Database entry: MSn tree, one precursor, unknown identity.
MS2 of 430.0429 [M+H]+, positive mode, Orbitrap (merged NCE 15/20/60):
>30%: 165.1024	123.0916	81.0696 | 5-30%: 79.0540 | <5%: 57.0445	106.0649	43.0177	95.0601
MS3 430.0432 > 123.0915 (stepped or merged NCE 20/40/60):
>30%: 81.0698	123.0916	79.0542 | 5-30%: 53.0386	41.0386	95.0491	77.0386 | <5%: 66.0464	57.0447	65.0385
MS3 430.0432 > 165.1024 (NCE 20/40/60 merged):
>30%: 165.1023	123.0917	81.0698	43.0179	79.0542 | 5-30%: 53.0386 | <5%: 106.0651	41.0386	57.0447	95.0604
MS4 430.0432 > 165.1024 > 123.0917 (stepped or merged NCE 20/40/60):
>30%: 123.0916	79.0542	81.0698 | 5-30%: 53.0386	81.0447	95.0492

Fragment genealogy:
C16H21BrN3O4S+ -(C9H10BrNO4S)-> C7H11N2+
C16H21BrN3O4S+ -(C7H8BrNO3S)-> C9H13N2O+ -(C2H2O)-> C7H11N2+
{"formula": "C16H20BrN3O4S", "smiles": "COc1ccc(S(=O)(=O)NC2(c3noc(C)n3)CCCCC2)cc1Br"}
